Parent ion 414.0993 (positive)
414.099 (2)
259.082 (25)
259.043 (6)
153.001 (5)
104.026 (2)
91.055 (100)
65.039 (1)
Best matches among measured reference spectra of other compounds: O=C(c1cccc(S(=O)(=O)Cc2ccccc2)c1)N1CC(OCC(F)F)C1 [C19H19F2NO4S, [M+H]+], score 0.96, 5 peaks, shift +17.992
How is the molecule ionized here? [M+H]+
Proposed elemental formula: C19H18F3NO4S
What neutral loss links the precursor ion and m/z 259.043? C5H8F3NO
Signature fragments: 91.055 = benzyl/tropylium
How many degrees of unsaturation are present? 10
Give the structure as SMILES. O=C(c1cccc(S(=O)(=O)Cc2ccccc2)c1)N1CCC(O)(C(F)(F)F)C1
MS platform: Bruker timsTOF Pro 2
Collision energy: 40 eV
Collision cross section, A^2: 189.3
